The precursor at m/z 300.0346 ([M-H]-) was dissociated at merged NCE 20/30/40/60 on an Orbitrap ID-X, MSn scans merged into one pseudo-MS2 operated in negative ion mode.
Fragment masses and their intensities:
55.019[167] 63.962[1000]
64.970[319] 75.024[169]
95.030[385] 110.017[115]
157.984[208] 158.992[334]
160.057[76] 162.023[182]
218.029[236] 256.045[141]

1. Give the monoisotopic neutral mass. 301.0420
2. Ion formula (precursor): C12H11FNO5S-
3. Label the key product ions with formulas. 218.029 C8H9FNO3S-; 158.992 C6H4FO2S-; 95.030 C6H4F-; 64.970 HO2S-; 63.962 O2S-
4. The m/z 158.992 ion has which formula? C6H4FO2S-
5. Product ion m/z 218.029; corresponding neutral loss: C4H2O2
6. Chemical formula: C12H12FNO5S
7. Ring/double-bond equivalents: 7
8. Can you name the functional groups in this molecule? carboxylic acid, sulfonamide, benzene ring, morpholine, aryl fluoride
9. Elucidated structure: O=C(O)c1cc(F)cc(S(=O)(=O)N2CCOC3CC32)c1
